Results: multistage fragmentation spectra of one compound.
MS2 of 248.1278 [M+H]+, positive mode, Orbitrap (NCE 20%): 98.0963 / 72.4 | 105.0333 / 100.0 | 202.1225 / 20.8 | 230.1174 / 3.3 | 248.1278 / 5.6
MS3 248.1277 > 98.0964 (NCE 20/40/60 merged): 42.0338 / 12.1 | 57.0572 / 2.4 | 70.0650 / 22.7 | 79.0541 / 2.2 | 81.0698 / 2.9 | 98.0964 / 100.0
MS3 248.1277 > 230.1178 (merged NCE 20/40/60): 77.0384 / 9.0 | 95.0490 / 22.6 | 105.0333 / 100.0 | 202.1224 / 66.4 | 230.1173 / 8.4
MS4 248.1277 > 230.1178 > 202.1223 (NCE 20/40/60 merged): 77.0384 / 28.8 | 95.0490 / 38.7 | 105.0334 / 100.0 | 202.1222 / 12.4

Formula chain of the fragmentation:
C14H18NO3+ -(C8H6O3)-> C6H12N+
C14H18NO3+ -(H2O)-> C14H16NO2+ -(CO)-> C13H16NO+
- Formula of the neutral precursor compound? C14H17NO3
- Can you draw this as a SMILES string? CC1(C(=O)O)CCCCN1C(=O)c1ccccc1
